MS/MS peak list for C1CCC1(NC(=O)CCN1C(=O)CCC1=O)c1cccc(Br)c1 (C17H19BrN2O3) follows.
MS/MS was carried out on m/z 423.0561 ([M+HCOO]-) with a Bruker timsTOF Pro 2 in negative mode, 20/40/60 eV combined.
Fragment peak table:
98.0254 -- 0.75 (C4H4NO2-); 349.0180 -- 0.06 (C15H14BrN2O3-); 377.0493 -- 1.00 (C17H18BrN2O3-)
Collision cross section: 187.4
